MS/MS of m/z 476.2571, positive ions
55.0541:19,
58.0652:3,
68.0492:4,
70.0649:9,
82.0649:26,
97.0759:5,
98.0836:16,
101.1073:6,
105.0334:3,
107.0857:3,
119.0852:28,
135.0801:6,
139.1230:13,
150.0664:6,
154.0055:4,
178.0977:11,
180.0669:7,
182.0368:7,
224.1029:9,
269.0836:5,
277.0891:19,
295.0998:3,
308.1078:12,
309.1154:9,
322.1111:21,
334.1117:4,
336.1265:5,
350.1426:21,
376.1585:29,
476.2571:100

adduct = [M+H]+
neutral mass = 475.2496
formula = C26H30FN7O
precursor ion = C26H31FN7O+
fragments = 376.1585 C21H19FN5O+, 350.1426 C19H17FN5O+, 322.1111 C17H13FN5O+, 119.0852 C9H11+, 82.0649 C5H8N+
groups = methoxy, tertiary amine, benzene ring, pyridine, piperidine, piperazine, pyrazole
smiles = COc1cc2c(-c3cnn4cc(N5CCC(N6CCN(C)CC6)CC5)cnc34)ccnc2cc1F
name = ALK2-IN-4
instrument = Orbitrap ID-X
collision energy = NCE 20/45/60 merged
